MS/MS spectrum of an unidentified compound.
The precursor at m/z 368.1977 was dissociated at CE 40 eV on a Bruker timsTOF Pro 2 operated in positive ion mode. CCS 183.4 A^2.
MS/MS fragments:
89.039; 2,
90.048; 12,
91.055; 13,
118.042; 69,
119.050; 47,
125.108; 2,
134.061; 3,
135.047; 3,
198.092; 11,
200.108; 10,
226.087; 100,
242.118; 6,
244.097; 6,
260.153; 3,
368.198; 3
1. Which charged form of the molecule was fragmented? [M+H]+
2. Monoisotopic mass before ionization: 367.1896
3. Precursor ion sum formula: C21H26N3O3+
4. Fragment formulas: 226.087 C14H12NO2+; 198.092 C13H12NO+; 119.050 C8H7O+; 91.055 C7H7+; 90.048 C7H6+
5. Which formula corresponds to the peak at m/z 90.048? C7H6+
6. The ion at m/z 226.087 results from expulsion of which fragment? C7H14N2O
7. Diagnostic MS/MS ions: 91.055 = benzyl/tropylium
8. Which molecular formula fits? C21H25N3O3
9. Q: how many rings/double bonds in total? 11
10. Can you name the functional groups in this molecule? amide, benzene ring, pyridine, piperidine
11. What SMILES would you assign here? Cc1ccc(OCc2cccc(C(=O)N3CCC(CC(N)=O)CC3)c2)cn1
12. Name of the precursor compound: 2-[1-(3-{[(6-methylpyridin-3-yl)oxy]methyl}benzoyl)piperidin-4-yl]acetamide
